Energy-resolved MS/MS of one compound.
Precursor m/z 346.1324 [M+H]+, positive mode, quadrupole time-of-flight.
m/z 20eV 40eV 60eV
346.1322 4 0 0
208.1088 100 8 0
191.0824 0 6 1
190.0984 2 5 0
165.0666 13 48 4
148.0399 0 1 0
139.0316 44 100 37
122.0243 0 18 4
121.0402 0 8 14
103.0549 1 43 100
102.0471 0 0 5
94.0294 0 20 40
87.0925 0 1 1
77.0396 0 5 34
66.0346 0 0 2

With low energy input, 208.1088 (C10H14N3O2+) is the prominent product ion; with high energy input, 103.0549 (C8H7+) is.
FORMULA: C18H20ClN3O2
SMILES: CC(c1ccc(Cl)cc1)N1CCN(C(=O)c2cccc(=O)[nH]2)CC1
